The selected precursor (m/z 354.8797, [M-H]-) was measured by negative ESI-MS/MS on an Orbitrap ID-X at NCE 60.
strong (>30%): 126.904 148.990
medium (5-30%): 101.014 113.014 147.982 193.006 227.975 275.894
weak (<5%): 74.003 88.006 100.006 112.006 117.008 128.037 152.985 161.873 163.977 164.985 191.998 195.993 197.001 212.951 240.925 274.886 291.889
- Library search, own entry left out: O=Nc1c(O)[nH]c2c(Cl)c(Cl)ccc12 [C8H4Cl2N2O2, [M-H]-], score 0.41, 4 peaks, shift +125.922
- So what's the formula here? C8H6ClIN2O2S
- Peak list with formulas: 275.894 C7H2ClIN2-; 227.975 C8H5ClN2O2S-; 148.990 C7H2ClN2-; 126.904 I-; 113.014 C7HN2-
- Neutral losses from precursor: I (an iodine radical) to 227.975
- SMILES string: CS(=O)(=O)c1nc2cc(I)c(Cl)cc2[nH]1
